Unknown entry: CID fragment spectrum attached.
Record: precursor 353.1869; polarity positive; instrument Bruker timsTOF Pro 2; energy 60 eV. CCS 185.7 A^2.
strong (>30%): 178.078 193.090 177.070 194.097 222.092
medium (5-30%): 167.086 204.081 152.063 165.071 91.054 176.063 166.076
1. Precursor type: [M+H]+
2. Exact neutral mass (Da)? 352.1787
3. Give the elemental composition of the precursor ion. C21H25N2O3+
4. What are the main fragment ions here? 222.092 C15H12NO+; 204.081 C15H10N+; 194.097 C14H12N+; 193.090 C14H11N+; 91.054 C7H7+
5. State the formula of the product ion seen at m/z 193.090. C14H11N+
6. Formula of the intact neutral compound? C21H24N2O3
7. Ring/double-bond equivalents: 11
8. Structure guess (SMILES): COC(C(=O)Nc1cccc(CN2CCCCC2=O)c1)c1ccccc1
